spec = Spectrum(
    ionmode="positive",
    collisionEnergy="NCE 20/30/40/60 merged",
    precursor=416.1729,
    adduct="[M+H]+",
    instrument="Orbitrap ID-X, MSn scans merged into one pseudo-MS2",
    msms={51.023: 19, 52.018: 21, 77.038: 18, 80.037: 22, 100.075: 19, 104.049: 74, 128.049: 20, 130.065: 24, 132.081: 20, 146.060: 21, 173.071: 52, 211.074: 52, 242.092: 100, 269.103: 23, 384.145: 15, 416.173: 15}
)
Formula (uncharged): C23H21N5O3. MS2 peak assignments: 269.103 C14H13N4O2+; 146.060 C9H8NO+; 130.065 C9H8N+; 104.049 C7H6N+; 52.018 C3H2N+. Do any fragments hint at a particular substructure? 77.038 = phenyl. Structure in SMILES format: COCc1cc2nn(CC(=O)N3CCc4ccccc43)c(=O)n2c(-c2ccccc2)n1.
